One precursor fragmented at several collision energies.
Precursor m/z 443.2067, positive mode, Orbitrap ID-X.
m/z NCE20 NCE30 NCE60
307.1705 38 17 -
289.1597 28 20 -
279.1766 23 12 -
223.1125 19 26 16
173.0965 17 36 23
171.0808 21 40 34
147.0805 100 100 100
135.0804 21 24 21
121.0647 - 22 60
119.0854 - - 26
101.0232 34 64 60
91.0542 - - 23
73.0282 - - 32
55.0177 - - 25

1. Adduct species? [M+H-H2O]+
2. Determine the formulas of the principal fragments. 307.1705 C21H23O2+; 289.1597 C21H21O+; 223.1125 C16H15O+; 173.0965 C12H13O+; 171.0808 C12H11O+; 147.0805 C10H11O+; 135.0804 C9H11O+; 121.0647 C8H9O+
3. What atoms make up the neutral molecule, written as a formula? C25H32O8
4. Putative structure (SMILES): CC12C=CC(=O)C=C1CCC1C2C(O)CC2(C)C1CCC2(O)C(=O)COC(=O)CCC(=O)O
5. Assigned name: Prednisolone hemisuccinate
